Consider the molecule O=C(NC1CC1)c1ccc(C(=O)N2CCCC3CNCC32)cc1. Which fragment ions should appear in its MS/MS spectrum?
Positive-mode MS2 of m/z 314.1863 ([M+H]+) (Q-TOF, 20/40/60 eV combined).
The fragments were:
- >30%: 188.071 [C11H10NO2+],314.187 [C18H24N3O2+]
- 5-30%: 104.026,115.055,132.021,160.077 [C10H10NO+],257.129 [C15H17N2O2+]
- <5%: 76.031 [C6H4+],117.059 [C8H7N+],132.082 [C9H10N+],133.066,145.053 [C9H7NO+]
CCS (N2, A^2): 187.2
